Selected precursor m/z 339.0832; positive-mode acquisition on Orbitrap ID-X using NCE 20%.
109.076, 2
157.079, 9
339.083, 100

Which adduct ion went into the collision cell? [M+H]+
State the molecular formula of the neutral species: C15H18N2O3S2
The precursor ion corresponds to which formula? C15H19N2O3S2+
Suggested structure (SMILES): CC(C)(C)c1csc(NC(=O)CS(=O)(=O)c2ccccc2)n1
